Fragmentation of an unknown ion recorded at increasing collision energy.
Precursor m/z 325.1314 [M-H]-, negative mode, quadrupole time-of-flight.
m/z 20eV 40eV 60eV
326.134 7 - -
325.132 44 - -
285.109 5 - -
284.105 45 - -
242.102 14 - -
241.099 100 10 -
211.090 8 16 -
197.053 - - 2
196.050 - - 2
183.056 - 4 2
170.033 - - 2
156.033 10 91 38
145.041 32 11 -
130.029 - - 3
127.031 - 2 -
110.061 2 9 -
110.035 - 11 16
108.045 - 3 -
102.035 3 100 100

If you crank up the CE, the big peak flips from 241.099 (C14H13N2O2-) to 102.035 (C7H4N-).
Assign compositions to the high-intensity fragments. 284.105 C15H14N3O3-, 241.099 C14H13N2O2-, 211.090 C13H11N2O-, 156.033 C9H4N2O-, 145.041 C8H5N2O-, 110.035 C4H4N3O-, 102.035 C7H4N-. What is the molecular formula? C17H18N4O3. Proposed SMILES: Cc1noc(C(NC(=O)c2cccc(C#N)c2)C2CCOCC2)n1. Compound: 3-cyano-N-[(3-methyl-1,2,4-oxadiazol-5-yl)(oxan-4-yl)methyl]benzamide.
